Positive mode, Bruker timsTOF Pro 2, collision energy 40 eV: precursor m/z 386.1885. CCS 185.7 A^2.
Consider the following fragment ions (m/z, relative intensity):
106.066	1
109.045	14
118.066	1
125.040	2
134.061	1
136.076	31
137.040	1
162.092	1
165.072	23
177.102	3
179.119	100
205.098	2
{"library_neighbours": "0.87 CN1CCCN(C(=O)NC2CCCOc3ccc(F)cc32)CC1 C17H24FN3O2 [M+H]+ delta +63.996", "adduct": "[M+H]+", "formula": "C21H24FN3O3", "fragments": "165.072 C10H10FO+; 136.076 C8H10NO+; 109.045 C7H6F+", "diagnostic_ions": "109.045 = fluorobenzyl", "smiles": "Oc1ccccc1N1CCN(C(=O)NC2CCCOc3ccc(F)cc32)CC1", "name": "N-(7-fluoro-2,3,4,5-tetrahydro-1-benzoxepin-5-yl)-4-(2-hydroxyphenyl)piperazine-1-carboxamide"}
